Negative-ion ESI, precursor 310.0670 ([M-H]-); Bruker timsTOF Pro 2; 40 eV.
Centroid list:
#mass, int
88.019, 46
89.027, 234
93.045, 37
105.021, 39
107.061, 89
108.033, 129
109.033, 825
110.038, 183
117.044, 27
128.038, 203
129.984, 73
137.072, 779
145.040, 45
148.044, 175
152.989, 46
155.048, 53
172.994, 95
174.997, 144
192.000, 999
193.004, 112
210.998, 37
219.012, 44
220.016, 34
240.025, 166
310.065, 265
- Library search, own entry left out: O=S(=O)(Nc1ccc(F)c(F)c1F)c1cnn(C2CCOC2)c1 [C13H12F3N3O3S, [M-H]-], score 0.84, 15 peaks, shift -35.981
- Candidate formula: C13H14FN3O3S
- Which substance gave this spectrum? N-(2-fluorophenyl)-1-(oxolan-3-yl)-1H-pyrazole-4-sulfonamide
- What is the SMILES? Fc1ccccc1NS(=O)(=O)c1cnn(C2CCOC2)c1
